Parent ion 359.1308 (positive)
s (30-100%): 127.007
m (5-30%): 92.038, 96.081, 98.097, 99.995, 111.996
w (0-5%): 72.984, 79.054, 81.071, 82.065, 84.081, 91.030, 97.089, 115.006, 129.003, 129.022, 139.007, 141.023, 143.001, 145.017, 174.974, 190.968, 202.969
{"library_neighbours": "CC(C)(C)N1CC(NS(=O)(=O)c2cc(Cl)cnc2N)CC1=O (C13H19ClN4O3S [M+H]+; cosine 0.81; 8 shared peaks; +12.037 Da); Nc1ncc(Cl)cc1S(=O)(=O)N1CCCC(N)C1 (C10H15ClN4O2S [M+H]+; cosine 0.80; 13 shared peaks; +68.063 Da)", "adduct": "[M+H]+", "formula": "C15H23ClN4O2S", "fragments": "98.097 C6H12N+; 96.081 C6H10N+; 92.038 C5H4N2+; 82.065 C5H8N+", "rdbe": "6", "groups": "tertiary amine; sulfonamide; pyridine; pyrrolidine; aryl chloride", "name": "5-chloro-3-{[3-(pyrrolidin-1-yl)azepan-1-yl]sulfonyl}pyridin-2-amine", "smiles": "Nc1ncc(Cl)cc1S(=O)(=O)N1CCCCC(N2CCCC2)C1", "instrument": "Bruker timsTOF Pro 2", "collision_energy": "60 eV", "ccs": "177.6"}
